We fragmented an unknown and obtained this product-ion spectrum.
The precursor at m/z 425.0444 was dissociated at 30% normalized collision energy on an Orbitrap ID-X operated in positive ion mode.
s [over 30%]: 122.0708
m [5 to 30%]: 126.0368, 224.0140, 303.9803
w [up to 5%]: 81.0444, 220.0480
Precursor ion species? [M]+
What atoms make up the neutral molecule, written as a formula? C12H19N4O7P2S+
Please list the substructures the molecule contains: aniline nitrogen, phosphate, thiazole, pyrimidine
Any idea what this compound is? thiamine diphosphate
What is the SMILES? Cc1ncc(C[n+]2csc(CCOP(=O)(O)OP(=O)(O)O)c2C)c(N)n1
